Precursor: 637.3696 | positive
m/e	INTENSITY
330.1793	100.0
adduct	[2M+Na]+
neutral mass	307.1896
formula	C16H25N3O3
instrument	Bruker timsTOF Pro 2
collision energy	40 eV
ccs	252.7
